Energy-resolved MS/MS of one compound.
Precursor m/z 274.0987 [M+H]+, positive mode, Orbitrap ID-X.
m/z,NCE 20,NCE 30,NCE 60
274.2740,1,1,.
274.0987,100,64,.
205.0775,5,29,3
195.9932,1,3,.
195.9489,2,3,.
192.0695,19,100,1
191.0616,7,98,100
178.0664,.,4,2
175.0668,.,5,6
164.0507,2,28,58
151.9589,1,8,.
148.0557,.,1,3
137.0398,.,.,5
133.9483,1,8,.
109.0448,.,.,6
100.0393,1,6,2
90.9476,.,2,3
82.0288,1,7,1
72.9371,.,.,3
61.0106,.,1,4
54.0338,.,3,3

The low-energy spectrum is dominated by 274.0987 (C14H13FN3O2+), the high-energy spectrum by 191.0616 (C10H8FN2O+).
Formula	C14H12FN3O2
Smiles	Cn1nccc1-c1ccc(F)cc1OCc1ccon1
